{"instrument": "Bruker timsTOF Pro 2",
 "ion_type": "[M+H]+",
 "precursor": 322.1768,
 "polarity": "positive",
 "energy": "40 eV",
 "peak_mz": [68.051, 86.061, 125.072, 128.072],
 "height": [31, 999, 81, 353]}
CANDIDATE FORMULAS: C16H29ClFNS (+0.6 ppm), C16H23N3O4 (+2.1 ppm), C14H28FN3S2 (-4.2 ppm), C16H24ClN5 (-7.8 ppm); 26 CHNOPSFCl formulas within 10 ppm
FORMULA: C16H23N3O4
FRAGMENTS: 128.072 C6H10NO2+; 125.072 C6H9N2O+; 86.061 C4H8NO+; 68.051 C4H6N+
SMILES: c1cnc(OC(C)C)cc1CNC(=O)C1CC(O)CN1C(C)=O
